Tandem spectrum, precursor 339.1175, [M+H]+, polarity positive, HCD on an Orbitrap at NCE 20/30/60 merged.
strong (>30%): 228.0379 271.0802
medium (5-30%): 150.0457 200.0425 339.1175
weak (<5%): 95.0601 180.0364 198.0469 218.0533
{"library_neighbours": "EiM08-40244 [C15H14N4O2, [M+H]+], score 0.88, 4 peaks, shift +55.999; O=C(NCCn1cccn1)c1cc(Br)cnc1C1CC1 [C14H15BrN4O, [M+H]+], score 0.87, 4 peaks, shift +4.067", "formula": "C14H13F3N6O", "fragments": "271.0802 C11H10F3N4O+, 228.0379 C9H5F3N3O+, 200.0425 C8H5F3N3+", "groups": "amide; pyridine; pyrazole; trifluoromethyl", "smiles": "Cn1nc(C(F)(F)F)c2cc(C(=O)NCCn3cccn3)cnc21"}
